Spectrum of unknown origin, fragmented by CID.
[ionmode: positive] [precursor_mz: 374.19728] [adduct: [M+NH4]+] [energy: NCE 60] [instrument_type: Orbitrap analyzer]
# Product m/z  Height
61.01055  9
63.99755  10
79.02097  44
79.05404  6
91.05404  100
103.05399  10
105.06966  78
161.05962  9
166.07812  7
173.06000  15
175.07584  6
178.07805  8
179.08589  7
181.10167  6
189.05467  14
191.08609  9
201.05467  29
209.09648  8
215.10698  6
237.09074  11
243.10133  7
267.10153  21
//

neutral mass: 356.1624
precursor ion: C21H28NO5+
fragments: 267.10153 C17H15O3+; 201.05467 C12H9O3+; 173.06000 C11H9O2+; 105.06966 C8H9+; 91.05404 C7H7+
diagnostic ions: 91.05404 = benzyl/tropylium
formula: C21H24O5
rdbe: 10
class: Stilbenes
groups: carboxylic acid; alcohol; methoxy; benzene ring
smiles: C(Cc1ccccc1)c1cc(OC)c2c(c1C(=O)O)OC(C(C)(C)O)C2
